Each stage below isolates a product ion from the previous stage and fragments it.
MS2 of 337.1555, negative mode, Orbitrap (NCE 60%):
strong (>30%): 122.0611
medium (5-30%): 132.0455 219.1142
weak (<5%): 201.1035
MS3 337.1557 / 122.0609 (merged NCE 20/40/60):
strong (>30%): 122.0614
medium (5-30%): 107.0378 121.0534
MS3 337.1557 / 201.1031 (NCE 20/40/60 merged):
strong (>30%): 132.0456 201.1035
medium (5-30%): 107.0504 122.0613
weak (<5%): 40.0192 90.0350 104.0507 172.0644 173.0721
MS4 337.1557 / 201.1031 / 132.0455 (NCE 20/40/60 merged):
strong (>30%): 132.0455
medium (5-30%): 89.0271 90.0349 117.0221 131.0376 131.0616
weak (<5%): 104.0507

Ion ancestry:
C20H21N2O3-, minus C13H13NO2 gives C7H8NO-
C20H21N2O3-, minus C8H8O2 gives C12H13N2O-, minus C4H7N gives C8H6NO-
Which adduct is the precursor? [M-H]-
Proposed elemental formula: C20H22N2O3
Compound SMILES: C1CCN(C(=O)Cc2ccccc2)C1C(=O)Nc1ccc(C)cc1O
